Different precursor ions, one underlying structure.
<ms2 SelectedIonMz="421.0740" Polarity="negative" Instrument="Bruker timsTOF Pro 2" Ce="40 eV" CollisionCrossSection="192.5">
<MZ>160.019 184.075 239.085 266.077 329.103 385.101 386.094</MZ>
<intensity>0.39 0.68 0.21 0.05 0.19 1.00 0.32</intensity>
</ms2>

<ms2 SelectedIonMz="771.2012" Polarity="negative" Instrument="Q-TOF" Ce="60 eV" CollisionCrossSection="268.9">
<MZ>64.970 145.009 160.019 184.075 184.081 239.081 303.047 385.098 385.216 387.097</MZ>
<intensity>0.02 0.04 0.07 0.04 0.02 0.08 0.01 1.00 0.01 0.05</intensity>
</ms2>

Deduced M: 386.1046 from 421.0740 as [M+Cl]-; 386.1042 from 771.2012 as [2M-H]-.
Neutral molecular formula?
C18H18N4O4S
Fragment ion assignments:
from the [M+Cl]- precursor, 385.101 C18H17N4O4S-
Inferred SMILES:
Cn1cnc(S(=O)(=O)NCC(=O)Nc2ccc(Oc3ccccc3)cc2)c1
